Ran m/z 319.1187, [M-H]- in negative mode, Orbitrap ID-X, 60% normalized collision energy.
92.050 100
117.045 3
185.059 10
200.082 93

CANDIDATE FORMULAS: C10H20N6O4S (-2.2 ppm), C15H20ClF3N2 (-2.3 ppm), C12H23F3O4S (-2.9 ppm), C16H15F3N4 (+3.4 ppm), C18H16N4O2 (-4.2 ppm); 27 CHNOPSFCl formulas within 5 ppm
FORMULA: C18H16N4O2
FRAGMENTS: 200.082 C11H10N3O-, 185.059 C10H7N3O-, 92.050 C6H6N-
SMILES: Cn1nc(-c2cccc(NC(=O)Nc3ccccc3)c2)ccc1=O
